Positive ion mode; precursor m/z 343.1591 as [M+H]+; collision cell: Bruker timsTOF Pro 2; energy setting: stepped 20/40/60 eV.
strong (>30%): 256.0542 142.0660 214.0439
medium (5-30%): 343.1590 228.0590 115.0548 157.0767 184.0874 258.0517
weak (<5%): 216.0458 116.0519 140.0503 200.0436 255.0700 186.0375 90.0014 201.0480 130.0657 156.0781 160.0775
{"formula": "C18H22N4OS", "smiles": "CCC(CC)NC(=O)CSc1nnc2cc(C)c3ccccc3n12", "name": "2-({5-methyl-[1,2,4]triazolo[4,3-a]quinolin-1-yl}sulfanyl)-N-(pentan-3-yl)acetamide"}
